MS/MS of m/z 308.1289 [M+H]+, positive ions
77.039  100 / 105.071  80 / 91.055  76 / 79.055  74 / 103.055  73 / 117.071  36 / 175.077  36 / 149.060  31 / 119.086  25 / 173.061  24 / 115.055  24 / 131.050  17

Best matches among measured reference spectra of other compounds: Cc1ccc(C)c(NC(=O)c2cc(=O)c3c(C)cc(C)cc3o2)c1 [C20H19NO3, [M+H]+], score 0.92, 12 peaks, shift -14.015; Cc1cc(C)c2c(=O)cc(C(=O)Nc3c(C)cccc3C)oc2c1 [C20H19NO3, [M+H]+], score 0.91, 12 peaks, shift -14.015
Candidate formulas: C12H23ClN3O2P (-0.1 ppm), C19H17NO3 (+2.5 ppm), C11H18F5NO3 (+3.1 ppm), C7H17F4N7S (+4.5 ppm); 36 CHNOPSFCl formulas within 10 ppm
Molecular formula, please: C19H17NO3
Which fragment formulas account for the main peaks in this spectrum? 175.077 C11H11O2+; 173.061 C11H9O2+; 131.050 C9H7O+; 117.071 C9H9+; 115.055 C9H7+; 91.055 C7H7+; 79.055 C6H7+; 77.039 C6H5+
Q: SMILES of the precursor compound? Cc1cccc(NC(=O)c2cc(=O)c3c(C)cc(C)cc3o2)c1
Instrument: Bruker timsTOF Pro 2
Which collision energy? 60 eV
CCS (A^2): 272.4
